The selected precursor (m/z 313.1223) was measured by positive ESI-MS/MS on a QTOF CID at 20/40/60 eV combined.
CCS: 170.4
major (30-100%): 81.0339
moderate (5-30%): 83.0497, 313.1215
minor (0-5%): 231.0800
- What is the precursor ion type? [M+H]+
- Mass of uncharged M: 312.1144
- Formulas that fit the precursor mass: C14H20N2O4S (+2.1 ppm), C12H22FO6P (+3.9 ppm), C17H16F4O (+4.2 ppm), C14H23ClF2OS (+7.7 ppm); 50 CHNOPSFCl formulas within 10 ppm
- What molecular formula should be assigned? C14H20N2O4S
- Peak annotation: 83.0497 C5H7O+, 81.0339 C5H5O+
- Assigned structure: CC1CC1C(=O)N1CC(CS(=O)(=O)NCc2ccco2)C1
